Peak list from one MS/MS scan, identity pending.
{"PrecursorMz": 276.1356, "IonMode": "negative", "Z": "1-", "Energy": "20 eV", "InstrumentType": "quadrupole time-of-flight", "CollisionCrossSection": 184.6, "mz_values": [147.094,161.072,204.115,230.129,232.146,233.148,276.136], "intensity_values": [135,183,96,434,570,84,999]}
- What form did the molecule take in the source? [M-H]-
- Give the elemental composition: C14H19N3O3
- Putative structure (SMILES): CC(C(=O)O)N(C)C(=O)c1ccc(N2CCCC2)nc1
- Name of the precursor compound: 2-{N-methyl-1-[6-(pyrrolidin-1-yl)pyridin-3-yl]formamido}propanoic acid
